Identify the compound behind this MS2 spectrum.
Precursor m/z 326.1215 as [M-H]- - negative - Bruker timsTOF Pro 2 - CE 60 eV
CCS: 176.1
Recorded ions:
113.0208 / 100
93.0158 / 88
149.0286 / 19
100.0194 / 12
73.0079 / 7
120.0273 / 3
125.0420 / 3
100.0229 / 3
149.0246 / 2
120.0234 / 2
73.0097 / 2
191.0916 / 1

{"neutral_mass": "327.1282", "precursor_ion": "C16H18F2NO4-", "fragments": "149.0286 C8H4FNO-; 113.0208 C6H3F2-; 73.0079 C6H-", "formula": "C16H19F2NO4", "rdbe": "7", "groups": "carboxylic acid; amide; benzene ring; aryl fluoride", "smiles": "O=C(O)CCN(Cc1cccc(F)c1F)C(=O)C1CCCOC1", "name": "3-{N-[(2,3-difluorophenyl)methyl]-1-(oxan-3-yl)formamido}propanoic acid"}
